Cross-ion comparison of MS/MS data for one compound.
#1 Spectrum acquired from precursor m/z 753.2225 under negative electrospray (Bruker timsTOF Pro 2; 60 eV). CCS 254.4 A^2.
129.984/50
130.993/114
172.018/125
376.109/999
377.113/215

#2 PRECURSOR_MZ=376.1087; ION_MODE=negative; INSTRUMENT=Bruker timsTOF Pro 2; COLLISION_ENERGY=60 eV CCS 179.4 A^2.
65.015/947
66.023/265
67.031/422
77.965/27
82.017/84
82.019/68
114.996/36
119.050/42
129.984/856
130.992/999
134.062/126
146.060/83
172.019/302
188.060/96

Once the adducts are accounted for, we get 377.1149 from 753.2225 as [2M-H]-, 377.1160 from 376.1087 as [M-H]-.
1. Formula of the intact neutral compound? C16H19N5O4S
2. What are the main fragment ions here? from the [2M-H]- precursor, 376.109 C16H18N5O4S-; 172.018 C5H6N3O2S-; 130.993 C3H3N2O2S-
3. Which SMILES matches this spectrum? CNC(=O)c1cccc(C(=O)N2CCN(S(=O)(=O)c3cc[nH]n3)CC2)c1
